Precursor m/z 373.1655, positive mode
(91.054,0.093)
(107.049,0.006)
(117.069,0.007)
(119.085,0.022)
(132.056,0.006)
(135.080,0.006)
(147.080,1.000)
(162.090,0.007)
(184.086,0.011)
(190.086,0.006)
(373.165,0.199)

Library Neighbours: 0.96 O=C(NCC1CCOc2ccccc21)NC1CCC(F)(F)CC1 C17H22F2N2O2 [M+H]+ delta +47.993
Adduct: [M+H]+
Formula: C22H20N4O2
Smiles: COc1ccc(C2(c3nc(-c4cccc(-c5ccnn5C)c4)no3)CC2)cc1
Instrument: Orbitrap ID-X
Collision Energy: NCE 30%
